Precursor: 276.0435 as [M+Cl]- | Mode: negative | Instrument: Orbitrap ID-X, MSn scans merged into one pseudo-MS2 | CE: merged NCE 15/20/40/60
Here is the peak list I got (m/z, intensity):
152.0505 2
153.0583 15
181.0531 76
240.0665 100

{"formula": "C14H11NO3", "fragments": "240.0665 C14H10NO3-; 181.0531 C12H7NO-; 153.0583 C11H7N-", "neutral_losses": "ClH (hydrogen chloride) to 240.0665", "np_class": "Alkaloids / Tryptophan alkaloids / Carbazole alkaloids", "smiles": "COC(=O)c1cc(O)c2[nH]c3ccccc3c2c1", "name": "Clausine E", "reported_from": "Clausena excavata, Clausena anisata, Clausena harmandiana and others"}
